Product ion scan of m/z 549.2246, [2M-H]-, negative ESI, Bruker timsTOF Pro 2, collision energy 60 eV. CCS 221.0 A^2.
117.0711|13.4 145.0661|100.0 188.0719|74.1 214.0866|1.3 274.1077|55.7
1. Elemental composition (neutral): C15H17NO4
2. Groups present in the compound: carboxylic acid, amide, benzene ring
3. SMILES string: C(=O)(O)CC(C)NC(=O)C1=Cc2cc(C)ccc2OC1
